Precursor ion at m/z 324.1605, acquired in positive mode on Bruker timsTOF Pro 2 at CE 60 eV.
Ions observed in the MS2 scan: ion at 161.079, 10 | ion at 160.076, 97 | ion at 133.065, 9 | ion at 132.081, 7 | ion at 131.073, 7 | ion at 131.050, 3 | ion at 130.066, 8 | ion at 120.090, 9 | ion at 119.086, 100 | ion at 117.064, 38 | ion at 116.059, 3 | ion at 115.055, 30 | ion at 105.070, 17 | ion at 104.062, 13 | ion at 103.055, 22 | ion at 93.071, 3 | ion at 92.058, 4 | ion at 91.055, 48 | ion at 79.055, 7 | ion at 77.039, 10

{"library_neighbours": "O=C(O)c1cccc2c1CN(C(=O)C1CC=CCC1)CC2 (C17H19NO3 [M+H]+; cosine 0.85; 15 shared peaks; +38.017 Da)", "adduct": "[M+H]+", "formula": "C20H21NO3", "fragments": "160.076 C10H10NO+; 119.086 C9H11+; 115.055 C9H7+; 103.055 C8H7+; 91.055 C7H7+", "diagnostic_ions": "91.055 = benzyl/tropylium, 77.039 = phenyl", "groups": "carboxylic acid, amide, benzene ring", "smiles": "Cc1ccc(CC(=O)N2CCc3cccc(C(=O)O)c3C2)cc1C"}
